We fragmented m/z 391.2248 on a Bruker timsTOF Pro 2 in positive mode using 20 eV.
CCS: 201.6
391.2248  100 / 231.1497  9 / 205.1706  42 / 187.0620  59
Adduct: [M+H]+
Neutral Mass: 390.2168
Candidate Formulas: C20H35ClO5 (+0.6 ppm), C11H31FN8O4S (+0.6 ppm), C22H26N6O (+1.8 ppm), C21H30N2O5 (+5.3 ppm); 62 CHNOPSFCl formulas within 10 ppm
Formula: C22H26N6O
Smiles: O=C(NCC1CCN(CCc2ccccc2)C1)Nc1ccc(-n2cccn2)nc1
Name: 3-{[1-(2-phenylethyl)pyrrolidin-3-yl]methyl}-1-[6-(1H-pyrazol-1-yl)pyridin-3-yl]urea
